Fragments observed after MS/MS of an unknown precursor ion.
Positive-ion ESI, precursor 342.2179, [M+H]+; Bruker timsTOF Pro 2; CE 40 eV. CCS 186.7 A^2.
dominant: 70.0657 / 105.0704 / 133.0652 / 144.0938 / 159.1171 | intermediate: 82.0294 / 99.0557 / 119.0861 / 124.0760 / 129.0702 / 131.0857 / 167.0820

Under [M+H]+, neutral M equals 342.2179 - 1.0073 = 341.2106 Da.
Neutral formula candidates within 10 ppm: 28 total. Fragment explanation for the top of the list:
C20H27N3O2 +0.9 ppm, 100%
C17H28FN3O3 -2.5 ppm, 97%
C18H32NO3P -4.0 ppm, 90%
C13H24FN9O +5.4 ppm, 95%
C17H31N3O2S -9.0 ppm, 97%
The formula C20H27N3O2 best accounts for the observed fragments, at +0.9 ppm and RDBE 9.
Breaking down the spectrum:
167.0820 C8H11N2O2+, loss of C12H17N
159.1171 C12H15+, loss of C8H13N3O2
144.0938 C11H12+, loss of C9H16N3O2
105.0704 C8H9+, loss of C12H19N3O2
70.0657 C4H8N+, loss of C16H20N2O2; pyrrolinium (proline/pyrrolidine immonium)
Here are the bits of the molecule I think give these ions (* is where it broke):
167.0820 *C(=O)NCc1cc(C(C)C)no1
159.1171 *CCCC(*)c1cc(C)ccc1C
144.0938 *CCC(*)c1cc(C)ccc1C
105.0704 *c1cc(C)ccc1C
The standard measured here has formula C20H27N3O2 and structure Cc1ccc(C)c(C2CCCN2C(=O)NCc2cc(C(C)C)no2)c1.
